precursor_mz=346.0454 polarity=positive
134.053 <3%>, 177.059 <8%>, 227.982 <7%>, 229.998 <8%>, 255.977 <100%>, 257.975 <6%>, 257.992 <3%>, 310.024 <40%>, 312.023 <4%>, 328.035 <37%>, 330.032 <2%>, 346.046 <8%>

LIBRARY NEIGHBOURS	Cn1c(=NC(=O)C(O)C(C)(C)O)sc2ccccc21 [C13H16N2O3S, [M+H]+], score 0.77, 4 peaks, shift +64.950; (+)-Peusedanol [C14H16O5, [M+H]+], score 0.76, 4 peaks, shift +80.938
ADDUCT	[M+H]+
FORMULA	C14H17BrFNO3
FRAGMENTS	328.035 C14H16BrFNO2+, 310.024 C14H14BrFNO+, 255.977 C10H8BrFNO+, 229.998 C9H10BrFN+, 177.059 C10H8FNO+
RDBE	6
SMILES	CC(C)(O)C(O)C(=O)N1CCc2cc(Br)c(F)cc2C1
INSTRUMENT	Bruker timsTOF Pro 2
COLLISION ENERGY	20 eV
CCS	171.4
